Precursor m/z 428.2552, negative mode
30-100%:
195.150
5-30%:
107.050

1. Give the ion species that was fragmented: [M+HCOO]-
2. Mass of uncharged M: 383.2573
3. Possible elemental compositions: C23H33N3O2 (-0.7 ppm), C20H37ClF3N (+0.9 ppm), C15H37N5O4S (+1.0 ppm); 30 CHNOPSFCl formulas within 10 ppm
4. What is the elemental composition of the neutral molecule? C23H33N3O2
5. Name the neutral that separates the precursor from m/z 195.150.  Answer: C13H15NO3
6. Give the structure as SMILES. CC(=O)N1CCN(C(=O)NC2CC(C)(C)c3ccccc32)CC12CCCCC2
7. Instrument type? Bruker timsTOF Pro 2
8. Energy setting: 40 eV
9. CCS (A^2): 210.2
